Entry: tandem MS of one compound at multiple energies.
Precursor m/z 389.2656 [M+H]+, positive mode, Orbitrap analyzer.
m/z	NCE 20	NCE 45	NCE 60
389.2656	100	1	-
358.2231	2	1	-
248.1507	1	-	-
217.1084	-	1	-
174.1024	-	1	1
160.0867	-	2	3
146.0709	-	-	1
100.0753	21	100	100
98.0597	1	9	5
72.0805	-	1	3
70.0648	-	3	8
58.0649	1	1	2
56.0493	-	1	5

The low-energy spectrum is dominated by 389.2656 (C20H33N6O2+), the high-energy spectrum by 100.0753 (C5H10NO+).
Question: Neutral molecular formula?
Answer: C20H32N6O2
Question: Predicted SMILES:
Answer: CN1CC(c2ccnc(N)n2)C2(C1)CN(C(=O)C(C)(C)CN1CCOCC1)C2
